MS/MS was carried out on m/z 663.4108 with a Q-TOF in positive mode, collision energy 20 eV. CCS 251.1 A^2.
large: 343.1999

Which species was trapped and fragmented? [2M+Na]+. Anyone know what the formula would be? C18H28N2O3. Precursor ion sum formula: C36H56N4NaO6+. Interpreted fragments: 343.1999 C18H28N2NaO3+.
